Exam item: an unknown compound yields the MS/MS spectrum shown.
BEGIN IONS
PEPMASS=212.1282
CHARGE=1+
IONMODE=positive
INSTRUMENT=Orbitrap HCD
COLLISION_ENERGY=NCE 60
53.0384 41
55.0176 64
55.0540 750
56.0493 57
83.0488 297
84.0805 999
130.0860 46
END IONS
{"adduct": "[M+H]+", "formula": "C11H17NO3", "groups": "carboxylic acid; amide; piperidine", "smiles": "N1(C(=O)C2CC2C)CCCCC1C(=O)O"}
